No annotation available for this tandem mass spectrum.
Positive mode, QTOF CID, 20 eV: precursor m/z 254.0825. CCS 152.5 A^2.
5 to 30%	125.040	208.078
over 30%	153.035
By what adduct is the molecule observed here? [M+H]+. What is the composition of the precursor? C12H13FNO4+. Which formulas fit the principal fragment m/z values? 208.078 C11H11FNO2+; 153.035 C8H6FO2+; 125.040 C7H6FO+. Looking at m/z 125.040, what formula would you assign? C7H6FO+. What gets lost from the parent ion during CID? CH2O2 (formic acid (or H2O + CO)) to 208.078. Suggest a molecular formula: C12H12FNO4. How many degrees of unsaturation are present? 7. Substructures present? carboxylic acid, amide, methoxy, benzene ring, aryl fluoride. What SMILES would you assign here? COc1cc(C(=O)NC2(C(=O)O)CC2)ccc1F.
